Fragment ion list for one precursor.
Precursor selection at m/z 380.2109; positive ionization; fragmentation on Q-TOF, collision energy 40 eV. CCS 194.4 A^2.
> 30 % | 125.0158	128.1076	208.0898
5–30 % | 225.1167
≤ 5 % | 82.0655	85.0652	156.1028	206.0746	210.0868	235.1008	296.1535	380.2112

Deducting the [M+H]+ adduct from the precursor gives 380.2109 - 1.0073 = 379.2036 Da.
Note: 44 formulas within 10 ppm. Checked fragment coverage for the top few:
C20H30ClN3O2 +2.6 ppm, 99%
C19H30N3O3P +3.0 ppm, 100%
C18H26FN5O3 +4.4 ppm, 100%
C21H25N5O2 +7.4 ppm, 99%
The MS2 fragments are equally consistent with C20H30ClN3O2 and with C19H30N3O3P; C20H30ClN3O2 is the formula (+2.6 ppm, RDBE 7).
With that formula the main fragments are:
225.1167 C12H18ClN2+, loss of C8H13NO2
208.0898 C12H15ClN+, loss of C8H16N2O2
128.1076 C7H14NO+, loss of C13H17ClN2O
125.0158 C7H6Cl+, loss of C13H25N3O2; chlorobenzyl
85.0652 C5H9O+, loss of C15H22ClN3O
Substructures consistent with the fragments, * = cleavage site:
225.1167 *NC1CCN(Cc2ccc(Cl)cc2)CC1
208.0898 *C1CCN(Cc2ccc(Cl)cc2)CC1
128.1076 *C(C)NC(=O)C(C)(C)C
125.0158 *Cc1ccc(Cl)cc1
The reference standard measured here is N-[1-({1-[(4-chlorophenyl)methyl]piperidin-4-yl}carbamoyl)ethyl]-2,2-dimethylpropanamide, C20H30ClN3O2, CC(NC(=O)C(C)(C)C)C(=O)NC1CCN(Cc2ccc(Cl)cc2)CC1.
